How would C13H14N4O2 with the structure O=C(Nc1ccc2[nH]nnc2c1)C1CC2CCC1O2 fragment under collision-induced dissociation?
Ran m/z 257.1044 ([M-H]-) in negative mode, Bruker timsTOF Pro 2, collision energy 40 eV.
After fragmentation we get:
mz,rel_int
88.0191,27
104.0386,163
105.0459,143
131.0251,160
132.0442,472
133.0524,285
164.0715,115
257.1061,999
CCS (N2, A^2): 161.7
